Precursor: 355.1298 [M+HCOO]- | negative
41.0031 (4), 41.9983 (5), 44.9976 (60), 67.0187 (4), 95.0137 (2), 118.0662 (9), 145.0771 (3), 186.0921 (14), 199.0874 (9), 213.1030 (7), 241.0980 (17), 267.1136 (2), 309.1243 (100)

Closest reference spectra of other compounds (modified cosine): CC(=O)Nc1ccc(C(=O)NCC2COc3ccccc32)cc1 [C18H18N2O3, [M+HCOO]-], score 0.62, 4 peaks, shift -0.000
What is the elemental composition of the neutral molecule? C18H18N2O3
What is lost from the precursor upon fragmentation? CH2O2 (formic acid from the adduct) to 309.1243
SMILES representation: O=C(Nc1ccc2c(c1)CN(C(=O)c1ccco1)CC2)C1CC1
Instrument: Orbitrap ID-X, MSn scans merged into one pseudo-MS2
Collision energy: merged NCE 15/20/40/60
